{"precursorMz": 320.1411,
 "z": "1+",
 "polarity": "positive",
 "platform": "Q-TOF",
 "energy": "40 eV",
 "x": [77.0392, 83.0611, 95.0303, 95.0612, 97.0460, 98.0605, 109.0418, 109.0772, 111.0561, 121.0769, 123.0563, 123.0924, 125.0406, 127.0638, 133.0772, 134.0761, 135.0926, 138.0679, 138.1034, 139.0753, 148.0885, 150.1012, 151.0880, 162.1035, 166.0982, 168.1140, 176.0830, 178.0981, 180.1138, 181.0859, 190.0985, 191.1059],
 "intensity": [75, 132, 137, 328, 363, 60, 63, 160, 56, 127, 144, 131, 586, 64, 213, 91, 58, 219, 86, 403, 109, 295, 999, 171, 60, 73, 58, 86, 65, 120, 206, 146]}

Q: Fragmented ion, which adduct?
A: [M+H]+
Q: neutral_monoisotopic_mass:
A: 319.1332
Q: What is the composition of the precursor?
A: C16H19FN3O3+
Q: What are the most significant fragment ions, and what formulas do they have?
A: 150.1012 C8H12N3+, 125.0406 C7H6FO+, 98.0605 C5H8NO+, 97.0460 C6H6F+, 95.0303 C6H4F+, 83.0611 C4H7N2+
Q: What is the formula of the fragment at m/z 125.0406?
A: C7H6FO+
Q: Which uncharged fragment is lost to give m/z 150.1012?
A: C8H7FO3
Q: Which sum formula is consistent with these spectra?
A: C16H18FN3O3
Q: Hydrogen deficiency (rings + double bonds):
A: 9
Q: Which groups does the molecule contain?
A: amide, benzene ring, pyrazole, aryl fluoride
Q: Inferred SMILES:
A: Cn1nccc1C1OCCC1NC(=O)COc1ccccc1F
Q: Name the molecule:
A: 2-(2-fluorophenoxy)-N-[(2S,3S)-2-(1-methyl-1H-pyrazol-5-yl)oxolan-3-yl]acetamide
